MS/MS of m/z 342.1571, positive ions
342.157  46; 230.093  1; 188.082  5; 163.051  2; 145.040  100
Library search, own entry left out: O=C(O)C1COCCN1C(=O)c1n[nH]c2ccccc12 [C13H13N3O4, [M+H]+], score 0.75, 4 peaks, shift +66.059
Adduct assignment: [M+H]+
Empirical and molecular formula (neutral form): C17H19N5O3
Precursor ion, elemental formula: C17H20N5O3+
Output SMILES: CC(C)c1nnc(C2CN(C(=O)c3cccc4cn[nH]c34)CCO2)o1
Which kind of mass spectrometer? Bruker timsTOF Pro 2
Energy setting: 20 eV
CCS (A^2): 180.1
